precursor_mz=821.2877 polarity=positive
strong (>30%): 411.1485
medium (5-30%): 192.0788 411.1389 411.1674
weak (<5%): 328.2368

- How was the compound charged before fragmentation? [2M+H]+
- Mass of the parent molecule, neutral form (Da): 410.1413
- Proposed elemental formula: C21H22N4O3S
- Key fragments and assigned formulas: 411.1485 C21H23N4O3S+
- Annotated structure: Cc1nn(Cc2ccccc2)c2sc(C(=O)N3CCC4COC(=O)NC4C3)cc12
- Which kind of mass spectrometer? Bruker timsTOF Pro 2
- Collision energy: 20/40/60 eV combined
- Collision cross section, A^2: 270.3
